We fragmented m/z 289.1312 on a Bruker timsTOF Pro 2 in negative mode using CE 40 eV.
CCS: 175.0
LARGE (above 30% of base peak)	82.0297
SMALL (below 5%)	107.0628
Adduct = [M-H]-
Formula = C14H18N4O3
Fragments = 107.0628 C6H7N2-, 82.0297 C4H4NO-
Smiles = Cc1cc(CNC(=O)c2n[nH]c3c2CC(C)OC3C)no1
